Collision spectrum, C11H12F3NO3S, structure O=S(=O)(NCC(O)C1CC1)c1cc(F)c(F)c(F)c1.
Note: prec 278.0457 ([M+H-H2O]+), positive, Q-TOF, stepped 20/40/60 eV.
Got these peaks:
67.055[2%]
68.051[2%]
81.015[54%]
82.067[3%]
83.074[3%]
129.015[6%]
131.011[99%]
150.982[5%]
159.017[49%]
194.973[100%]
223.999[46%]
278.047[4%]
CCS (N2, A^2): 151.9
